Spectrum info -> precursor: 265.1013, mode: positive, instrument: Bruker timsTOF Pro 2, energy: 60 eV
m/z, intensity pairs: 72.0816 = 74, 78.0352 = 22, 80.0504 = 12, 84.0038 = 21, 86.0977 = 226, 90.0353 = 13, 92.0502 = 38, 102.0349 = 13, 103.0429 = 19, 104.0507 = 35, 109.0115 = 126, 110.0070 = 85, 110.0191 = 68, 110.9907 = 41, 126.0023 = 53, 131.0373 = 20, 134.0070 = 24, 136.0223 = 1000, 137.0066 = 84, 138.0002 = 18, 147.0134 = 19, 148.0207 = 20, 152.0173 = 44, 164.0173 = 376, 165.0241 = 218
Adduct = [M+H]+
Precursor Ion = C13H17N2O2S+
Formula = C13H16N2O2S
Groups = amide, pyridine, thiophene
Smiles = CCN(CC)C(=O)Cn1ccc(=O)c2sccc21
